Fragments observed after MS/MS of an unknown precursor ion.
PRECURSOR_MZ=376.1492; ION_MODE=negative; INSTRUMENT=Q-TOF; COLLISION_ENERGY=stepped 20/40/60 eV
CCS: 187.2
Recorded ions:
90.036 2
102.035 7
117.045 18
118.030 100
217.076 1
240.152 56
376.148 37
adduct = [M-H]-
fragments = 118.030 C7H4NO-, 102.035 C7H4N-
formula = C22H23N3OS
rdbe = 13
groups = amide, tertiary amine, nitrile, benzene ring, piperidine, pyrrolidine
name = 2-[(2-cyanophenyl)sulfanyl]-N-(octahydroindolizin-1-yl)benzamide
smiles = N#Cc1ccccc1Sc1ccccc1C(=O)NC1CCN2CCCCC12
